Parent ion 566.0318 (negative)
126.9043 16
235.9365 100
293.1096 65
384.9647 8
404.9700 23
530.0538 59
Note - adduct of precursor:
[M+Cl]-
Which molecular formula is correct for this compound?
C21H21F3IN3O2
Parent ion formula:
C21H21ClF3IN3O2-
Which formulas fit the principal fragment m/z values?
530.0538 C21H20F3IN3O2-
Assigned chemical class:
Benzene and substituted derivatives / Benzoic acids and derivatives
Annotation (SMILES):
O=C(c1ccc(F)c(F)c1Nc1ccc(I)cc1F)N1CC(O)(C2CCCCN2)C1
Putative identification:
Cobimetinib
MS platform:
Orbitrap ID-X
Collision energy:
NCE 20%
